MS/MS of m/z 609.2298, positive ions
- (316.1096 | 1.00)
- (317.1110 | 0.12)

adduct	[2M+Na]+
neutral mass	293.1198
formula	C14H19N3O2S
rdbe	7
instrument	Bruker timsTOF Pro 2
collision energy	40 eV
ccs	237.5
